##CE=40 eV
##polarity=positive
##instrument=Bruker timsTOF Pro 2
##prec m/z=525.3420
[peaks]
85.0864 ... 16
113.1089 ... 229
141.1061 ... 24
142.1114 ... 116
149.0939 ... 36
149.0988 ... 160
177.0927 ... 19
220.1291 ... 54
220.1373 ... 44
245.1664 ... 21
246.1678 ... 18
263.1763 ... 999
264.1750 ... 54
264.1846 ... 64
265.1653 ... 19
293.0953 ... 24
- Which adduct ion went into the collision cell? [2M+H]+
- Provide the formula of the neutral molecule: C15H22N2O2
- PRECURSOR_FORMULA: C30H45N4O4+
- Can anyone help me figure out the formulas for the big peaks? 220.1373 C13H18NO2+; 149.0988 C10H13O+; 142.1114 C7H14N2O+; 113.1089 C6H13N2+
- Identified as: 2-(2-ethylphenoxy)-1-(piperazin-1-yl)propan-1-one
- Identify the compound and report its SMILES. CCc1ccccc1OC(C)C(=O)N1CCNCC1
